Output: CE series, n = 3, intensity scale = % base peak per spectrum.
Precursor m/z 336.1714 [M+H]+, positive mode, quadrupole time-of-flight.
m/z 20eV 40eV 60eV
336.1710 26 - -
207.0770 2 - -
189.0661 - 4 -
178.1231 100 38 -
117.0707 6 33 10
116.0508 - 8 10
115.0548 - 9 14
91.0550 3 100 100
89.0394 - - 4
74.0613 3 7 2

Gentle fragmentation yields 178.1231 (C11H16NO+) as the main ion, while stronger fragmentation makes 91.0550 (C7H7+) the main ion.
{"fragments": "178.1231 C11H16NO+; 117.0707 C9H9+; 115.0548 C9H7+; 91.0550 C7H7+", "formula": "C20H21N3O2", "smiles": "N#Cc1cccc(CNC(=O)N2CCOC(Cc3ccccc3)C2)c1"}
